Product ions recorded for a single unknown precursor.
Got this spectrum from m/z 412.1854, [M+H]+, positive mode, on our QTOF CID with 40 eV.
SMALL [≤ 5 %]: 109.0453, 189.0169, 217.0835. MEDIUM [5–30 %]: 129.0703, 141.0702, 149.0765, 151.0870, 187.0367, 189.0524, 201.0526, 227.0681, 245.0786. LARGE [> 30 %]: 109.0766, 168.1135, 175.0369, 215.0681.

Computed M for [M+H]+: 412.1854 - 1.0073 = 411.1781
Mass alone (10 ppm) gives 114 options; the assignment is C20H24F3N3O3, error +2.8 ppm, RDBE 9.
Reading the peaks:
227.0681 C12H10F3O+, loss of C8H15N3O2
215.0681 C11H10F3O+, loss of C9H15N3O2
201.0526 C10H8F3O+, loss of C10H17N3O2
189.0524 C9H8F3O+, loss of C11H17N3O2
187.0367 C9H6F3O+, loss of C11H19N3O2
175.0369 C8H6F3O+, loss of C12H19N3O2
168.1135 C8H14N3O+, loss of C12H11F3O2
151.0870 C8H11N2O+, loss of C12H14F3NO2
141.0702 C11H9+, loss of C9H16F3N3O3
Fragment-to-structure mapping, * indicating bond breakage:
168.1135 *NC(=O)CCc1cn(C)nc1C
151.0870 *C(=O)CCc1cn(C)nc1C
The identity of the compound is Cc1nn(C)cc1CCC(=O)NC1(c2cccc(OC(F)(F)F)c2)CCOCC1, formula C20H24F3N3O3.
